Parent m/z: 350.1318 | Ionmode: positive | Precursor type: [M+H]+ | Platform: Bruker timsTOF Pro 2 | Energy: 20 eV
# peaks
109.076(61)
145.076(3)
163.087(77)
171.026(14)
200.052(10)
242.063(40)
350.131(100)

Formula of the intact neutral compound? C17H17F2N3O3
Which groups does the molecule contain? amide; benzene ring; pyridine
Name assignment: 3-{[3-(difluoromethoxy)phenyl]formamido}-N-(6-methylpyridin-2-yl)propanamide
Top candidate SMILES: Cc1cccc(NC(=O)CCNC(=O)c2cccc(OC(F)F)c2)n1
